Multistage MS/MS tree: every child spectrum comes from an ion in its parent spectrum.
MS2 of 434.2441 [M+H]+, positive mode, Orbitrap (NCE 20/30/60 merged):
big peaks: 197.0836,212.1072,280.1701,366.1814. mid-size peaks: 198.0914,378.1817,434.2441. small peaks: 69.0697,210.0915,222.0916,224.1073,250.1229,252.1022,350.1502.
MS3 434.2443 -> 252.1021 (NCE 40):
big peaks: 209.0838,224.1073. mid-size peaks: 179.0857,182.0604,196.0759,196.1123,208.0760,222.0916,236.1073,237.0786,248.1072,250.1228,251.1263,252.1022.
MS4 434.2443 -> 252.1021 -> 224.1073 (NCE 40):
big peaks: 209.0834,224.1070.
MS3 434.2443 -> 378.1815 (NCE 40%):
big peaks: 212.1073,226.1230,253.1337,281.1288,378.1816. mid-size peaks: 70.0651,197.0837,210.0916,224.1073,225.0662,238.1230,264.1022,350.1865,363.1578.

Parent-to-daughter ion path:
C26H32N3O3+ -(C10H18N2O)-> C16H14NO2+ -(CO)-> C15H14NO+
C26H32N3O3+ -(C4H8)-> C22H24N3O3+
Which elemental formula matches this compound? C26H31N3O3
What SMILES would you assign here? C=CC(C)(C)c1[nH]c2cc3c(cc2c1CC1NC(=O)C2CCCN2C1=O)C=CC(C)(C)O3
What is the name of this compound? Asperversiamide F
Typical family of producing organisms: Trichocomaceae
